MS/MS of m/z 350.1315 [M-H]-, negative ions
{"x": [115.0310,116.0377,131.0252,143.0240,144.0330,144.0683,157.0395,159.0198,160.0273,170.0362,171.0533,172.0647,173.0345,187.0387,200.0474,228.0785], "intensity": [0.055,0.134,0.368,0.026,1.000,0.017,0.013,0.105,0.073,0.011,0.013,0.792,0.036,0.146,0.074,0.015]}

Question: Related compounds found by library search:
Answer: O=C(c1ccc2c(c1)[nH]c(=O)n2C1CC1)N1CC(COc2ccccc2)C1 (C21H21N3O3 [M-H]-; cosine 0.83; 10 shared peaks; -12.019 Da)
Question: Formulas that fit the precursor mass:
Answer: C20H18FN3O2 (+1.3 ppm), C12H25N5O3S2 (-3.1 ppm), C12H22F5N3OS (-4.6 ppm), C23H17N3O (+4.6 ppm), C15H18F5N3O (+5.0 ppm); 65 CHNOPSFCl formulas within 10 ppm
Question: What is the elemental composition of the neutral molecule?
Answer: C20H18FN3O2
Question: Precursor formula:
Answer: C20H17FN3O2-
Question: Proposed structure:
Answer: C1C(c2ccc(F)cc2)CN1C(=O)c1ccc2c(c1)[nH]c(=O)n2C1CC1
Question: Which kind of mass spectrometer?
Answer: Bruker timsTOF Pro 2
Question: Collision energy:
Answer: 60 eV
Question: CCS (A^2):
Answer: 194.3
